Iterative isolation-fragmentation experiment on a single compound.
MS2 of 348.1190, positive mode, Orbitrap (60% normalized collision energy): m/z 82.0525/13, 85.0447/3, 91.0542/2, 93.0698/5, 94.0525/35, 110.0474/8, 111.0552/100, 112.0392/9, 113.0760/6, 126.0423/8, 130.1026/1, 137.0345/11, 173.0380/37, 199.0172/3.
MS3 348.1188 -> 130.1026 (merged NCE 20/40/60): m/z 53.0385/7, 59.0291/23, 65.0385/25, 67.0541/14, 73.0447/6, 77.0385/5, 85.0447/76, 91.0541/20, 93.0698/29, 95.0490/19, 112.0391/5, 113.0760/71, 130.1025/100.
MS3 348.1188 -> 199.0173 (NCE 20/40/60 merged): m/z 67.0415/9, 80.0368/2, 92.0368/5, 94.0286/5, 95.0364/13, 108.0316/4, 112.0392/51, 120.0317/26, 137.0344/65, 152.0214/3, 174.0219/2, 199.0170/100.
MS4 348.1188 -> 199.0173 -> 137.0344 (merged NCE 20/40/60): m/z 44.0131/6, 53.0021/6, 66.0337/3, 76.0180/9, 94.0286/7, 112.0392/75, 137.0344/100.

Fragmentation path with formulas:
C14H20F2N3O3S+ -(C7H7FN2O3S)-> C7H13FN+
C14H20F2N3O3S+ -(C7H13F2N)-> C7H7N2O3S+ -(CH2OS)-> C6H5N2O2+
Adduct	[M+H]+
Formula	C14H19F2N3O3S
Smiles	CS(=O)(=O)c1ccnc(NC(=O)NCCC2CCC(F)(F)C2)c1
